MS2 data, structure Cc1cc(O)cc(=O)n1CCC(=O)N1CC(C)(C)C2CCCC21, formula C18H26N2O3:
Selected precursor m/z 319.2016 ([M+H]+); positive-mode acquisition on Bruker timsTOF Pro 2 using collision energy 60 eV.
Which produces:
S (over 30%): 81.071 [C6H9+]	126.056 [C6H8NO2+]	194.155 [C12H20NO+] | M (5 to 30%): 79.055 [C6H7+]	84.045 [C4H6NO+]	95.086 [C7H11+]	108.045 [C6H6NO+]	123.118 [C9H15+]	138.129 [C9H16N+]	140.144 [C9H18N+] | W (up to 5%): 93.071 [C7H9+]
